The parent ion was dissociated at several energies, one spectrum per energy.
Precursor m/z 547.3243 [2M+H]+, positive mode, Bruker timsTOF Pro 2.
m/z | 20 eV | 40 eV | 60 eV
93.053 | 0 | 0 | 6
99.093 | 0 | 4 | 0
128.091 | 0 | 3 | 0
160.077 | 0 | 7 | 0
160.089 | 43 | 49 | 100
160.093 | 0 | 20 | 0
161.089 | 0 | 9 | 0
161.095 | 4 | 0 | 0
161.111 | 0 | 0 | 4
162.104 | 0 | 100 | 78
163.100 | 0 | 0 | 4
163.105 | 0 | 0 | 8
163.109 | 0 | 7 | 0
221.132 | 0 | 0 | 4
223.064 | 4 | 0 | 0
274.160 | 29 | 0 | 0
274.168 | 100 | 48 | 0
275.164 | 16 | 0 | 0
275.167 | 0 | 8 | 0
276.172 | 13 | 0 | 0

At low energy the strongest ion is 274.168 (C14H20N5O+), but at high energy 160.089 (C9H10N3+) outgrows it.
- Fragment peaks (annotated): 274.168 C14H20N5O+, 162.104 C9H12N3+, 160.089 C9H10N3+
- Neutral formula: C14H19N5O
- Can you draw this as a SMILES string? Cc1nn(C)c2ncc(CN3CC(=O)NC(C)C3)cc12
- Which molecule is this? 4-({1,3-dimethyl-1H-pyrazolo[3,4-b]pyridin-5-yl}methyl)-6-methylpiperazin-2-one
